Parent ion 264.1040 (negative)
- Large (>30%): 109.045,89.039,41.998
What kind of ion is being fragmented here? [M-H]-
Formulas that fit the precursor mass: C14H16FNO3 (-0.5 ppm), C10H15N7S (+1.2 ppm), C8H17FN5O2P (+3.3 ppm); 10 CHNOPSFCl formulas within 5 ppm
Chemical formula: C14H16FNO3
Which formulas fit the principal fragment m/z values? 109.045 C7H6F-, 89.039 C7H5-, 41.998 CNO-
Which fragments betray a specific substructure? 41.998 = cyanate
Proposed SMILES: c1cc(C)c(F)cc1C(=O)N1CCC(C)(C(=O)O)C1
MS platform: Orbitrap ID-X
Energy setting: NCE 60
